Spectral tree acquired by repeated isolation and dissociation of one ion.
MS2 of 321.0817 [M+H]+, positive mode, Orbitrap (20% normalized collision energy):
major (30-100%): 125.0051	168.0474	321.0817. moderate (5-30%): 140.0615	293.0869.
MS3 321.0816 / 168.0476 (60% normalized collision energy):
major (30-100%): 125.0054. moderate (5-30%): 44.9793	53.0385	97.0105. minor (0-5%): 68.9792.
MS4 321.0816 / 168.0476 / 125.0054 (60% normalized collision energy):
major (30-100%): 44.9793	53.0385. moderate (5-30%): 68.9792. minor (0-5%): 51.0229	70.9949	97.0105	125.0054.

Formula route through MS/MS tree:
C14H14FN4O2S+, minus C6H4FN3O gives C8H10NOS+, minus C2H5N gives C6H5OS+
formula	C14H13FN4O2S
smiles	Cc1csc(C(=O)N2CCN(c3ncc(F)cn3)C(=O)C2)c1
